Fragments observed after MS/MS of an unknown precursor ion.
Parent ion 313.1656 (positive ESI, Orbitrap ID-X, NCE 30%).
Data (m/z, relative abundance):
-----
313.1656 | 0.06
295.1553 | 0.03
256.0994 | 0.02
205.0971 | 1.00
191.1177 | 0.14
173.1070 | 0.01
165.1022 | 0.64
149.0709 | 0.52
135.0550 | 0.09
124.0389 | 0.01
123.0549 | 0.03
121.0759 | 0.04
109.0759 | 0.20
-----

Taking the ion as [M+H]+, the neutral mass is 313.1656 - 1.0073 = 312.1583 Da.
5 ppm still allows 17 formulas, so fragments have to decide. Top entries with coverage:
C17H20N4O2 -1.0 ppm, 99%
C8H22FN8O2P -1.3 ppm, 74%
C10H17FN10O +4.0 ppm, 61%
C14H21FN4O3 -4.6 ppm, 98%
Rather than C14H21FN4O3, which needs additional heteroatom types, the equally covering C17H20N4O2 is selected (-1.0 ppm, RDBE 10).
Key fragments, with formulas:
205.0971 C11H13N2O2+, loss of C6H8N2
191.1177 C11H15N2O+, loss of C6H6N2O
165.1022 C9H13N2O+, loss of C8H8N2O
149.0709 C8H9N2O+, loss of C9H12N2O
109.0759 C6H9N2+, loss of C11H12N2O2
Interpreted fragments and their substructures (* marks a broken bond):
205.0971 *C(*)C(=O)N1CCCc2cc(OC)cnc21
165.1022 *N1CCCc2cc(OC)cnc21
149.0709 *C(=O)C1CC1c1ccnn1C
109.0759 *CC(*)c1ccnn1C
Note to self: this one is COc1cnc2c(c1)CCCN2C(=O)C1CC1c1ccnn1C, C17H20N4O2.
